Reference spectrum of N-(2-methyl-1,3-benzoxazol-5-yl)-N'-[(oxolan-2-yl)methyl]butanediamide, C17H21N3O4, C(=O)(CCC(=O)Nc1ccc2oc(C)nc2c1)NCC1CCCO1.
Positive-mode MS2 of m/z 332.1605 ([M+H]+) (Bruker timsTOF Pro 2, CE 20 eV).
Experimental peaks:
231.077:29;184.097:100;166.087:12;154.087:2;149.072:4;102.092:5;100.040:3;85.066:8
CCS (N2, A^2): 188.4
